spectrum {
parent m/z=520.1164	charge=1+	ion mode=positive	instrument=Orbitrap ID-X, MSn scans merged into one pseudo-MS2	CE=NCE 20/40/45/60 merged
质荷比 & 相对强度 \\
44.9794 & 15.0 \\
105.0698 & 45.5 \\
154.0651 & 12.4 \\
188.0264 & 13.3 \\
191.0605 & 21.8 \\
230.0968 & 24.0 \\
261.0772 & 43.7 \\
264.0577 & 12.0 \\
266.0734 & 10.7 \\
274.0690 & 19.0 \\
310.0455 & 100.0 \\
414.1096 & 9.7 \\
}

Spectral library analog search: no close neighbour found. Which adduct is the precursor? [M+H]+. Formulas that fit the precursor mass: C29H26ClNO2S2 (-0.4 ppm), C24H23F2N3O4S2 (-1.3 ppm), C16H25ClF3N7O3S2 (-1.9 ppm); 260 CHNOPSFCl formulas within 5 ppm. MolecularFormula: C29H26ClNO2S2. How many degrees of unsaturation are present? 17. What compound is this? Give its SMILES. O=C(O)CCSC(SCCc1ccccc1)c1ccc(C=Cc2ccnc3cc(Cl)ccc23)cc1.
